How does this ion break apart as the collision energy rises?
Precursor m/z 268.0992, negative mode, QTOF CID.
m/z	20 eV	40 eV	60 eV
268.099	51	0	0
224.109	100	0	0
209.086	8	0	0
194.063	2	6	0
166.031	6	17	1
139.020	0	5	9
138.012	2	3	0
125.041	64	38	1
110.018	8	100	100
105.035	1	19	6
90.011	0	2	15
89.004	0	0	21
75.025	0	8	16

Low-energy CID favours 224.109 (C12H15FNO2-), whereas high-energy CID favours 110.018 (C6H3FO-).
- Adduct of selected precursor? [M-H]-
- Can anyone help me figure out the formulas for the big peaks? 224.109 C12H15FNO2-; 166.031 C8H5FNO2-; 125.041 C7H6FO-; 110.018 C6H3FO-; 105.035 C7H5O-; 90.011 C6H2O-; 75.025 C6H3-
- Predicted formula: C13H16FNO4
- Any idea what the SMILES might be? COc1ccc(C(=O)NC(C(=O)O)C(C)C)cc1F
- Title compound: (2R)-2-[(3-fluoro-4-methoxyphenyl)formamido]-3-methylbutanoic acid
